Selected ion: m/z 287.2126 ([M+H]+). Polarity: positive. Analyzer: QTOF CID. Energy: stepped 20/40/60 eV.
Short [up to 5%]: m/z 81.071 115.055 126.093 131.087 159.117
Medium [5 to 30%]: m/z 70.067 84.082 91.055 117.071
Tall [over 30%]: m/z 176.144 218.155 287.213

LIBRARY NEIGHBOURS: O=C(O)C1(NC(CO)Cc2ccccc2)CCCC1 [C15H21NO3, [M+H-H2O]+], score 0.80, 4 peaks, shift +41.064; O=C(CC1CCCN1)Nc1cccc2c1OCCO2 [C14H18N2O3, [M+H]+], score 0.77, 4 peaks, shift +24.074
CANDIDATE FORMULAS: C18H26N2O (+2.8 ppm), C16H31O2P (-2.9 ppm), C17H31ClO (-3.6 ppm), C13H26F4N2 (+7.4 ppm); 8 CHNOPSFCl formulas within 10 ppm
FORMULA: C18H26N2O
FRAGMENTS: 218.155 C14H20NO+; 176.144 C12H18N+; 126.093 C7H12NO+; 117.071 C9H9+; 91.055 C7H7+; 84.082 C5H10N+; 70.067 C4H8N+
SMILES: O=C(CC1CCCN1)N1CCCCC1Cc1ccccc1
